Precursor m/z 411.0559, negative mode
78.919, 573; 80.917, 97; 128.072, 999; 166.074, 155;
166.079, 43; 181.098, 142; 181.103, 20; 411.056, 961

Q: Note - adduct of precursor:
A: [M-H]-
Q: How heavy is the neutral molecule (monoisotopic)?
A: 412.0634
Q: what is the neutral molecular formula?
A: C17H21BrN2O5
Q: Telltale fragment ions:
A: 78.919 = bromide
Q: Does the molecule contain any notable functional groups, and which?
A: carboxylic acid, amide, methoxy, benzene ring, piperidine, aryl bromide
Q: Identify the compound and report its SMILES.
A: COc1ccc(Br)c(C(=O)N(C)CC(=O)N2CCCC(C(=O)O)C2)c1
Q: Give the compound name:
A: 1-{2-[1-(2-bromo-5-methoxyphenyl)-N-methylformamido]acetyl}piperidine-3-carboxylic acid
Q: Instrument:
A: Bruker timsTOF Pro 2
Q: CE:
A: 20/40/60 eV combined
Q: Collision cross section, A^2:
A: 182.1
